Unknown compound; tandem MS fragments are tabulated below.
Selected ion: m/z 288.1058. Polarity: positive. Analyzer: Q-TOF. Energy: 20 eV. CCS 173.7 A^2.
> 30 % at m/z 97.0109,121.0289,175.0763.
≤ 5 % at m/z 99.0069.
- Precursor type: [M+H]+
- Top-ranked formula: C16H17NO2S
- Deduced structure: O=C(NCc1cccs1)c1ccc(OCC2CC2)cc1
